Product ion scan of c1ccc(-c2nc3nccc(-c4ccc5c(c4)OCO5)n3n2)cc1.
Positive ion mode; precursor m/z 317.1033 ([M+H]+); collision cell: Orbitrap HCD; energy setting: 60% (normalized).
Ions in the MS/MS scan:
MZ	141.0448	147.0442	159.0554	169.0398	199.0504	287.0934	317.1035
RelativeIntensity	56	12	13	100	13	12	44
label	-	-	-	-	-	C17H11N4O+	C18H13N4O2+
